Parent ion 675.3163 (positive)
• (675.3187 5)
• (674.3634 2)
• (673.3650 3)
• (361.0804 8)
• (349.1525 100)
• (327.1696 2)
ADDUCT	[2M+Na]+
FORMULA	C19H22N2O3
FRAGMENTS	349.1525 C19H22N2NaO3+
RDBE	10
INSTRUMENT	Bruker timsTOF Pro 2
COLLISION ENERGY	20 eV
CCS	255.1
